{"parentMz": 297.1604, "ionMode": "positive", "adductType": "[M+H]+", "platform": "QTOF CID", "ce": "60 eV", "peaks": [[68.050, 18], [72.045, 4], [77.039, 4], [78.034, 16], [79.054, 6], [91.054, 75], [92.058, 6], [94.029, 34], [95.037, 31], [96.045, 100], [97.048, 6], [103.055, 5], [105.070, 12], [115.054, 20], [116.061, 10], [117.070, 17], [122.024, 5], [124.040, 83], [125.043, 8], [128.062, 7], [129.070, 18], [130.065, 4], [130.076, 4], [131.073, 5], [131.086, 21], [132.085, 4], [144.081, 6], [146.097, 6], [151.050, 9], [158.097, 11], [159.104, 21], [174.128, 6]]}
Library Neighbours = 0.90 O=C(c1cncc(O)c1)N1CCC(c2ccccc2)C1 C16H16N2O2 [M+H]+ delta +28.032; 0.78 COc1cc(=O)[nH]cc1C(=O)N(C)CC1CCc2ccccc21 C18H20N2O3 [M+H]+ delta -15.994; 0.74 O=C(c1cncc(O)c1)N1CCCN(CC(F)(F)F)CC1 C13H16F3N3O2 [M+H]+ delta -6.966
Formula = C18H20N2O2
Smiles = CC1(c2ccccc2)CCCN(C(=O)c2cncc(O)c2)C1
